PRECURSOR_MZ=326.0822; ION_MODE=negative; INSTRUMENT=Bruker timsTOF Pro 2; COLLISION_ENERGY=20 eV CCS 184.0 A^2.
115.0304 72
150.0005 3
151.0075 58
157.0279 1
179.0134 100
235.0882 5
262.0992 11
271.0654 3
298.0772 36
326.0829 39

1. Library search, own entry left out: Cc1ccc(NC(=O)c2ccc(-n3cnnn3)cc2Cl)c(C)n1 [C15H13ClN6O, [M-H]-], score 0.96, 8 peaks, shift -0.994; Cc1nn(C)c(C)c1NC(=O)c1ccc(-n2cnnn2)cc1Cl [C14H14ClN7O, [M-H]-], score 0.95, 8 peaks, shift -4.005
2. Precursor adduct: [M-H]-
3. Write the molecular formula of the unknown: C16H14ClN5O
4. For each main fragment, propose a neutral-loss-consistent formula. 179.0134 C7H4ClN4-
5. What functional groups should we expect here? amide; benzene ring; aryl chloride
6. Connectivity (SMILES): Cc1cc(C)cc(NC(=O)c2ccc(-n3cnnn3)cc2Cl)c1
